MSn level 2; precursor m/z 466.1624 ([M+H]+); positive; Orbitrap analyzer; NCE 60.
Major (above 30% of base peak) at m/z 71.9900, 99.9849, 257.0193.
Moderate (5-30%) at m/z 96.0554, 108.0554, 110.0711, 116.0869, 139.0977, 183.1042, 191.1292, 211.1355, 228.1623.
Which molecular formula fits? C20H22F3N7OS. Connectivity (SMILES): Cn1ncc(NC(=O)c2nc(-c3c(F)cccc3F)sc2N)c1N1CCC(N)C(F)CC1.
